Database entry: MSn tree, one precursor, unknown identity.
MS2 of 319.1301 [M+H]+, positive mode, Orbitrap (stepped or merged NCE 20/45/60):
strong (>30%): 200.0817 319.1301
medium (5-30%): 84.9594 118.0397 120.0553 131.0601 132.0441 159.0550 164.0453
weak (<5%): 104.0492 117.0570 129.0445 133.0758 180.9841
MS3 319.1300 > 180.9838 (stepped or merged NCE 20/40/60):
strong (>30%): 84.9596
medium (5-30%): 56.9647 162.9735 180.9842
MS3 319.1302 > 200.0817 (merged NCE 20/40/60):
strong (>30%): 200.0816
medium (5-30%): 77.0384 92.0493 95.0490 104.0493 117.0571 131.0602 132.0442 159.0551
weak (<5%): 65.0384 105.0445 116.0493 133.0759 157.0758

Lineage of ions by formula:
C17H15N6O+ -(C6H5N3)-> C11H10N3O+
{"formula": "C17H14N6O", "smiles": "Cc1cc(NC(=O)c2ccc3nccn3n2)n(-c2ccccc2)n1"}
